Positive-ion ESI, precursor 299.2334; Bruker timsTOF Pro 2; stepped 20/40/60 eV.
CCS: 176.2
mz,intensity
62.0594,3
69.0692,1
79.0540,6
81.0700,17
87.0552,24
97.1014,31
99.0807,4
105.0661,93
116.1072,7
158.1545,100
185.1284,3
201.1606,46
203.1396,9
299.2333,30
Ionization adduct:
[M+H]+
MolecularFormula:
C16H30N2O3
Structure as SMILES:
CC1CCCCC1OCCNC(=O)NC(C)(CO)C1CC1
